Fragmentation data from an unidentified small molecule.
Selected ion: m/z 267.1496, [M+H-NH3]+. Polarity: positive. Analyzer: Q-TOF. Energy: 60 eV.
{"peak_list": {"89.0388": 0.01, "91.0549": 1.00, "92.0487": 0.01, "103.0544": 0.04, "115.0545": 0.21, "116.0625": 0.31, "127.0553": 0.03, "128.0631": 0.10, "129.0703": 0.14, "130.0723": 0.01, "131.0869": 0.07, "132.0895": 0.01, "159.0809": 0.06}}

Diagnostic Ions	91.0549 = benzyl/tropylium
Formula	C17H21N3O
Rdbe	9
Groups	primary amine, benzene ring
Smiles	o1nc(C2(N)CCCC2)nc1-c1ccc2c(c1)CCCC2
